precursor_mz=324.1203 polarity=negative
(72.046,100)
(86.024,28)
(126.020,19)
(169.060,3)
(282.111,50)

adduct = [M-H]-
candidate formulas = C14H19N3O6 (+0.6 ppm), C7H16F5N7O2 (-3.0 ppm), C9H20ClN7O4 (+3.2 ppm), C12H24FN3O2S2 (-5.6 ppm), C14H28ClNOS2 (-7.7 ppm); 47 CHNOPSFCl formulas within 10 ppm
formula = C14H19N3O6
fragments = 282.111 C12H16N3O5-, 86.024 C3H4NO2-, 72.046 C3H6NO-
neutral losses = C2H2O (ketene) to 282.111
smiles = CC(=O)N(CC(=O)O)CC1CN(C(=O)c2cc(C)no2)CCO1
instrument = Bruker timsTOF Pro 2
collision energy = 40 eV
ccs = 170.5
